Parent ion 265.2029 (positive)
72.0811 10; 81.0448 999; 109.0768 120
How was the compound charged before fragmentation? [M+H]+
What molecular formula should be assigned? C14H24N4O
Formula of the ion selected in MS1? C14H25N4O+
Assign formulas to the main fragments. 109.0768 C6H9N2+, 81.0448 C4H5N2+
Which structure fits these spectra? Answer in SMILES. CCn1nccc1CN1CCN(C(C)=O)CC1(C)C
Instrument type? Bruker timsTOF Pro 2
Collision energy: 60 eV
Collision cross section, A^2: 163.4
